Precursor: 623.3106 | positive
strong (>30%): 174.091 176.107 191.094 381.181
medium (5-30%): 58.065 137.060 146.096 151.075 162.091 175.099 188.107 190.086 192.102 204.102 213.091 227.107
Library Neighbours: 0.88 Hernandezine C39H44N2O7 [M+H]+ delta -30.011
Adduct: [M+H]+
Neutral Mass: 622.3043
Candidate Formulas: C36H44F2N2O3S (-1.2 ppm), C38H42N2O6 (-1.5 ppm), C26H54Cl2FN4O3PS (+2.9 ppm), C23H50Cl2FN8O4P (-3.3 ppm); 265 CHNOPSFCl formulas within 5 ppm
Formula: C38H42N2O6
Rdbe: 19
Class: Lignans, neolignans and related compounds
Smiles: COc1ccc2cc1Oc1ccc(cc1)CC1c3cc(c(OC)cc3CCN1C)Oc1c(OC)c(OC)cc3c1C(C2)N(C)CC3
Name: tetrandrine
Instrument: Orbitrap ID-X
Collision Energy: 45% (normalized)
